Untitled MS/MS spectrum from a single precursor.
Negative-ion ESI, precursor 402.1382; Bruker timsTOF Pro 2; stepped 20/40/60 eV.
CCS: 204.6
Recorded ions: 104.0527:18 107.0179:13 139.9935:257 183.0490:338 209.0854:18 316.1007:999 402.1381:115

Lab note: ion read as [M-H]-, so M = 402.1382 + 1.0073 = 403.1455 Da.
Against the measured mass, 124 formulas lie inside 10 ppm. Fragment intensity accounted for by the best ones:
C21H25NO5S +0.3 ppm, 100%
C19H27F2NO2S2 +0.9 ppm, 100%
C14H25N7O3S2 -1.4 ppm, 100%
C15H23F5N3O2P +1.7 ppm, 100%
C14H19F6N5O2 +2.9 ppm, 100%
Coverage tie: C21H25NO5S and C14H25N7O3S2. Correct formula C21H25NO5S, mass error +0.3 ppm, RDBE 10.
Product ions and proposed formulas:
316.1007 C17H18NO3S-, loss of C4H6O2
183.0490 C9H11O2S-, loss of C12H13NO3
139.9935 C6H4O2S-, loss of C15H20NO3
Fragment-to-structure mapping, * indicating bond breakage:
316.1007 *N(Cc1ccccc1)C(=O)c1ccc(S(=O)(=O)C(C)C)cc1
183.0490 *c1ccc(S(=O)(=O)C(C)C)cc1
139.9935 *c1ccc(S(*)(=O)=O)cc1
Structure: CC(CN(Cc1ccccc1)C(=O)c1ccc(S(=O)(=O)C(C)C)cc1)C(=O)O (C21H25NO5S).
